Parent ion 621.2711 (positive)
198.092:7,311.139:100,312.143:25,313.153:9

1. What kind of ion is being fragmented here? [2M+H]+
2. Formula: C18H18N2O3
3. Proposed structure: N1(C(=O)c2cncc(-c3ccc(C)cc3)c2)CCC(C(=O)O)C1
4. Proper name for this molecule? 1-[5-(4-methylphenyl)pyridine-3-carbonyl]pyrrolidine-3-carboxylic acid
5. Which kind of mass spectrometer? Bruker timsTOF Pro 2
6. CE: stepped 20/40/60 eV
7. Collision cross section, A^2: 251.5
